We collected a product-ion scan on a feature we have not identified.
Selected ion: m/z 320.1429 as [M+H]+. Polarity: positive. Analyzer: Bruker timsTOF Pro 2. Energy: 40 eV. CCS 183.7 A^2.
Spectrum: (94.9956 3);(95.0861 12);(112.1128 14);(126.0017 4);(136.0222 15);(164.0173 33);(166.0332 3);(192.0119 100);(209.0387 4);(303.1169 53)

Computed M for [M+H]+: 320.1429 - 1.0073 = 319.1356
10 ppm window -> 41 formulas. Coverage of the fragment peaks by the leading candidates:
C16H21N3O2S +0.6 ppm, 100%
C11H22ClN7S +3.2 ppm, 100%
C9H18FN9OS +5.4 ppm, 100%
Coverage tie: C16H21N3O2S and C11H22ClN7S. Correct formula C16H21N3O2S, mass error +0.6 ppm, RDBE 8.
Formulas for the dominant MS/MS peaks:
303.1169 C16H19N2O2S+, loss of ammonia (H3N)
192.0119 C9H6NO2S+, loss of C7H16N2
164.0173 C8H6NOS+, loss of C8H16N2O
136.0222 C7H6NS+, loss of C9H16N2O2
112.1128 C7H14N+, loss of C9H8N2O2S
Substructures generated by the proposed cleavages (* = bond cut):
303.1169 *CC1C(C)CCCN1C(=O)c1coc(-c2csc(C)n2)c1
192.0119 *C(=O)c1coc(-c2csc(C)n2)c1
164.0173 *c1coc(-c2csc(C)n2)c1
We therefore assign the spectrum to Cc1nc(-c2cc(C(=O)N3CCCC(C)C3CN)co2)cs1, a compound of formula C16H21N3O2S.
